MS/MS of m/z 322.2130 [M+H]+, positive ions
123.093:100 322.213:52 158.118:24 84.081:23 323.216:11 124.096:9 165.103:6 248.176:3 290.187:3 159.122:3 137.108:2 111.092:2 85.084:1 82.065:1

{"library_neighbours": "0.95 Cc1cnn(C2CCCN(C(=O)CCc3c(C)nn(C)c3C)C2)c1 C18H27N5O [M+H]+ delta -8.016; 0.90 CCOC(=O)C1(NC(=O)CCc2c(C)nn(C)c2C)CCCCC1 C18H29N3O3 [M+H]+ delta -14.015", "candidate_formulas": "C17H27N3O3 (+1.5 ppm), C15H32NO4P (-3.6 ppm), C12H28ClN7O (+4.2 ppm), C15H26F3N3O (+9.1 ppm); 16 CHNOPSFCl formulas within 10 ppm", "formula": "C17H27N3O3", "diagnostic_ions": "84.081 = tetrahydropyridinium (piperidine type)", "rdbe": "6", "groups": "ester; amide; methoxy; piperidine; pyrazole", "smiles": "C(CC(=O)N1CCCCC1CC(=O)OC)c1c(C)nn(C)c1C", "name": "methyl 2-{1-[3-(1,3,5-trimethyl-1H-pyrazol-4-yl)propanoyl]piperidin-2-yl}acetate", "instrument": "Bruker timsTOF Pro 2", "collision_energy": "stepped 20/40/60 eV", "ccs": "173.5"}
